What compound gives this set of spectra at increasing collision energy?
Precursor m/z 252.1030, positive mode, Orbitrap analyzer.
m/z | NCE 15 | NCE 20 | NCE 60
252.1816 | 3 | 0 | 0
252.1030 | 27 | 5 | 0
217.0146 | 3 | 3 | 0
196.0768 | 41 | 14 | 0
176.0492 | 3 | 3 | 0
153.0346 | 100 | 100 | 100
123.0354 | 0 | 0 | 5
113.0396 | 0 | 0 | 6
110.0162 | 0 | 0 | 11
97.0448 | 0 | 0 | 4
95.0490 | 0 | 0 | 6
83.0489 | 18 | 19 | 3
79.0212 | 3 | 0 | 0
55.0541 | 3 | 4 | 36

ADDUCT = [M+H-H2O]+
FORMULA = C13H16FNO4
NAME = 3-[(2-fluoro-4-methoxyphenyl)formamido]-2-methylbutanoic acid
SMILES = COc1ccc(C(=O)NC(C)C(C)C(=O)O)c(F)c1
